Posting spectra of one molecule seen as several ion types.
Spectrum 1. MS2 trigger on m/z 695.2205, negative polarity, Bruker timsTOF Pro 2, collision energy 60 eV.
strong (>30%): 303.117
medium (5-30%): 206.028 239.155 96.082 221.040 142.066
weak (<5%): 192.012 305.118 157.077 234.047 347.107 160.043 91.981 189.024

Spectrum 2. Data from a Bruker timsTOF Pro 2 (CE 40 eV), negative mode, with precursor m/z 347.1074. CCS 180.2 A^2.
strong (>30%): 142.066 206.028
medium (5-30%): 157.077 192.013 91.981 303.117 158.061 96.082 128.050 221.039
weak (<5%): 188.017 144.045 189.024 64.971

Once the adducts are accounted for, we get 348.1139 from 695.2205 as [2M-H]-, 348.1147 from 347.1074 as [M-H]-.
Question: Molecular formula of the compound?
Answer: C17H20N2O4S
Question: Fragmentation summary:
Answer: from the [2M-H]- precursor, 303.117 C16H19N2O2S-, 206.028 C10H8NO2S-, 192.012 C9H6NO2S-, 142.066 C10H8N-, 96.082 C6H10N-
Question: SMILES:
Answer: c1(S(=O)(=O)N2CCC(C(=O)O)C2CC)c(C)ccc2cccnc12
